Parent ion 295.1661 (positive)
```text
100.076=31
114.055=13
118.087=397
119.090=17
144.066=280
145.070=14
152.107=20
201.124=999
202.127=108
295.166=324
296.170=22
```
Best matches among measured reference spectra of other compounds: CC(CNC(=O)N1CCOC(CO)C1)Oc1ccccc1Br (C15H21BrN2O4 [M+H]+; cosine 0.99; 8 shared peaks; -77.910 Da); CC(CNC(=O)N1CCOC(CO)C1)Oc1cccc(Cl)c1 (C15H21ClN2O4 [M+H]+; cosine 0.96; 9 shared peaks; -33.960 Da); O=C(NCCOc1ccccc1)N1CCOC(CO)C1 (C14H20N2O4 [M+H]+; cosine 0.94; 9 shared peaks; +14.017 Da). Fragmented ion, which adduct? [M+H]+. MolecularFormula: C15H22N2O4. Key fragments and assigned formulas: 201.124 C9H17N2O3+, 144.066 C6H10NO3+, 118.087 C5H12NO2+, 100.076 C5H10NO+. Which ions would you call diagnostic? 100.076 = methylene-morpholinium. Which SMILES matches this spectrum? CC(CNC(=O)N1CCOC(CO)C1)Oc1ccccc1. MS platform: Bruker timsTOF Pro 2. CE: 20 eV. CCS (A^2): 169.4.
